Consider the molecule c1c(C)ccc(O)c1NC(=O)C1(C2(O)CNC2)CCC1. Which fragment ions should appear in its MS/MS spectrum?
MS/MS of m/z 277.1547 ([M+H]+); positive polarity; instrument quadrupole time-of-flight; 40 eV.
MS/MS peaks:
98.0479	66	C4H6N2O+
158.0967	57	C11H12N+
160.0759	49	C10H10NO+
174.0916	164	C11H12NO+
186.0909	71	C12H12NO+
188.0709	195	C11H10NO2+
201.1024	470	C12H13N2O+
213.1026	105	C13H13N2O+
217.0976	53	C12H13N2O2+
218.1051	92	C12H14N2O2+
219.1131	274	C12H15N2O2+
231.1130	56	C13H15N2O2+
249.1236	999	C13H17N2O3+
277.1550	64	C15H21N2O3+
CCS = 166.3
